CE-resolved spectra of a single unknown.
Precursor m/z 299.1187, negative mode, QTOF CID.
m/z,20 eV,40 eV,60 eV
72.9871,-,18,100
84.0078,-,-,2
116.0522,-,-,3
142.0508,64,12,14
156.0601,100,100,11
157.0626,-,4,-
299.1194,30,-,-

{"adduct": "[M-H]-", "fragments": "156.0601 C6H10N3S-; 142.0508 C6H8NO3-", "formula": "C12H20N4O3S", "smiles": "CC(C)(C)c1nnc(NC(=O)NC2(CO)CCOC2)s1"}
